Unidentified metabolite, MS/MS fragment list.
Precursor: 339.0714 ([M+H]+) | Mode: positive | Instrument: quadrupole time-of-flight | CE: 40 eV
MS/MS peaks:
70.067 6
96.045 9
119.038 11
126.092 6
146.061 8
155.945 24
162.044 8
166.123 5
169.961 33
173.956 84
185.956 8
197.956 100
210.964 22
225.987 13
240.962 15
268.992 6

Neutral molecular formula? C15H19BrN2O2. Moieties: amide, pyridine, pyrrolidine, aryl bromide. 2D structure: CC(C(=O)N1CCC(Oc2cncc(Br)c2)C1)C1CC1.
